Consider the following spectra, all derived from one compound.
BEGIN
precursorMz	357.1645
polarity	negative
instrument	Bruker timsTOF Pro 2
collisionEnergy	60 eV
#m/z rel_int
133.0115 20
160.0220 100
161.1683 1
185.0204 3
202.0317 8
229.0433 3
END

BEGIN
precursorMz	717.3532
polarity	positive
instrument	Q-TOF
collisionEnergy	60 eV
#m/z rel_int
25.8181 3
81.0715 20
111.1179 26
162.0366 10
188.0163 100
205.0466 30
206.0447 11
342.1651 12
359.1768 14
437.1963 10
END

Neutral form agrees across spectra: 358.1718 from 357.1645 as [M-H]-; 358.1730 from 717.3532 as [2M+H]+.
Which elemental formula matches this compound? C20H26N2O2S
Q: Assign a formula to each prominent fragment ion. from the [2M+H]+ precursor, 188.0163 C10H6NOS+; 162.0366 C9H8NS+; 111.1179 C8H15+; 81.0715 C6H9+
Propose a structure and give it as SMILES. C(=O)(NC1CCOC(C(CC)CC)C1)c1ccc(-c2cscn2)cc1
